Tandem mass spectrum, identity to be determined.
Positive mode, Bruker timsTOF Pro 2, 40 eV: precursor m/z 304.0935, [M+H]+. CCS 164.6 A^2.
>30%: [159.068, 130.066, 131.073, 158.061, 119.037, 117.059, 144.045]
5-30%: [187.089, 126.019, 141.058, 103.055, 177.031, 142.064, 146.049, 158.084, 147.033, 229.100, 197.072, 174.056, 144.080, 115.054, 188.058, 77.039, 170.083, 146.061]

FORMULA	C14H13N3O5
GROUPS	amide, methoxy, nitro, benzene ring
SMILES	COc1cc(C(=O)N2CCCc3ccc([N+](=O)[O-])cc32)on1
